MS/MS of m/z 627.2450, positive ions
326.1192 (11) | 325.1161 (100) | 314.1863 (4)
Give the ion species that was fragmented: [2M+Na]+
Which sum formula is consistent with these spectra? C16H18N2O4
Calculate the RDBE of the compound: 9
Which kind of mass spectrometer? Bruker timsTOF Pro 2
Collision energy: 20 eV
Collision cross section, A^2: 246.1
